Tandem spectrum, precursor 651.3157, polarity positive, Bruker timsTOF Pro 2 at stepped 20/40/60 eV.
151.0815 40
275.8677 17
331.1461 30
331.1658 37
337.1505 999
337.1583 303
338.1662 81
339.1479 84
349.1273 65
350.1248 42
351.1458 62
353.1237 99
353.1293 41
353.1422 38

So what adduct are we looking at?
[2M+Na]+
Monoisotopic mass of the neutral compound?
314.1630
Formula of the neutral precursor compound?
C18H22N2O3
Number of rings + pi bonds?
9
